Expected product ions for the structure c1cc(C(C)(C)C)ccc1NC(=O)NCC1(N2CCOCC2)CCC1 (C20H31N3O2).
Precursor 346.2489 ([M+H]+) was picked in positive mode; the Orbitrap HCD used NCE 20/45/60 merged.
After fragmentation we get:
strong (>30%): 84.081 [C5H10N+] 346.249 [C20H32N3O2+]
medium (5-30%): 67.054 [C5H7+] 88.075 [C4H10NO+] 126.091 [C7H12NO+] 154.123 [C9H16NO+] 171.149 [C9H19N2O+] 197.129 [C10H17N2O2+] 259.181 [C16H23N2O+]
weak (<5%): 42.034 [C2H4N+]
